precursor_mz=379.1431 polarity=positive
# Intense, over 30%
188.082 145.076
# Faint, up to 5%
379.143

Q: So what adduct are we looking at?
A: [M+H]+
Q: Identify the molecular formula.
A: C17H22N4O4S
Q: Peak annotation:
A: 188.082 C10H10N3O+; 145.076 C9H9N2+
Q: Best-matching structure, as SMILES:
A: c1(C(C)NC(=O)N2CCOC3(CCS(=O)(=O)C3)C2)nc2ccccc2[nH]1
Q: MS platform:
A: Orbitrap ID-X
Q: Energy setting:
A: NCE 30
